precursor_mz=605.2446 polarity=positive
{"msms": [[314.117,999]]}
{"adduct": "[2M+Na]+", "neutral_mass": "291.1271", "formula": "C16H18FNO3", "fragments": "314.117 C16H18FNNaO3+", "instrument": "Bruker timsTOF Pro 2", "collision_energy": "stepped 20/40/60 eV", "ccs": "234.8"}
